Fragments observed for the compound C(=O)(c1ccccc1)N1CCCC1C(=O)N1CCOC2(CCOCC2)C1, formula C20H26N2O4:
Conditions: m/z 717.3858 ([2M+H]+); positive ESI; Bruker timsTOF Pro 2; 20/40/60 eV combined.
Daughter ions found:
Mass | rel. int. | annotation
--- | --- | ---
105.0336 | 0.31 | C7H5O+
174.0922 | 0.84 | C11H12NO+
175.0897 | 0.02 | 
202.0874 | 1.00 | C12H12NO2+
203.1007 | 0.03 | 
CCS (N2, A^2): 260.6
